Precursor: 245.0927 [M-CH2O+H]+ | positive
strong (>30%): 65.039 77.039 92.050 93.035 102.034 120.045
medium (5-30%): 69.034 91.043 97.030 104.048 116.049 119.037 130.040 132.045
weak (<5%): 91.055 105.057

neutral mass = 274.0954
formula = C14H14N2O4
fragments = 132.045 C8H6NO+; 120.045 C7H6NO+; 119.037 C7H5NO+; 93.035 C6H5O+; 91.055 C7H7+; 77.039 C6H5+; 69.034 C4H5O+; 65.039 C5H5+
diagnostic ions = 77.039 = phenyl
smiles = c1(C2CCOC2)nc(C2COc3ccccc3O2)no1
name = 3-(2,3-dihydro-1,4-benzodioxin-2-yl)-5-(oxolan-3-yl)-1,2,4-oxadiazole
instrument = Bruker timsTOF Pro 2
collision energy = 60 eV
ccs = 153.8
